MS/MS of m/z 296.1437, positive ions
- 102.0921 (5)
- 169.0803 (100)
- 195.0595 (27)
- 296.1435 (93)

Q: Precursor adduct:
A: [M+H]+
Q: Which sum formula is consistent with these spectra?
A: C14H21N3O2S
Q: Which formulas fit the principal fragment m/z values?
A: 195.0595 C9H11N2OS+; 169.0803 C8H13N2S+; 102.0921 C5H12NO+
Q: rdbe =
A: 6
Q: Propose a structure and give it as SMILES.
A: CC1OCCC1NC(=O)Nc1nc2c(s1)CCC2(C)C
Q: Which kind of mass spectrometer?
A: Bruker timsTOF Pro 2
Q: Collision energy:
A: 20 eV
Q: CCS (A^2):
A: 169.9
